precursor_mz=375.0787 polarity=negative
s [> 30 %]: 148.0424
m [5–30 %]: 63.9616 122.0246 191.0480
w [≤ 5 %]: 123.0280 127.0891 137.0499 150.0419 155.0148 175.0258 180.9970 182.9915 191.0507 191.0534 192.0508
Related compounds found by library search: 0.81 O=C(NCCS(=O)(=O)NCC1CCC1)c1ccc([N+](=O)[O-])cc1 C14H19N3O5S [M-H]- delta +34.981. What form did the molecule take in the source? [M+HCOO]-. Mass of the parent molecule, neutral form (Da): 330.0805. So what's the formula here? C14H19ClN2O3S. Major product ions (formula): 148.0424 C5H10NO2S-; 127.0891 C6H11N2O-; 63.9616 O2S-. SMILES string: O=C(NCCc1cccc(Cl)c1)NCC1CCS(=O)(=O)C1. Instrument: Bruker timsTOF Pro 2. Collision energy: 40 eV. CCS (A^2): 186.7.
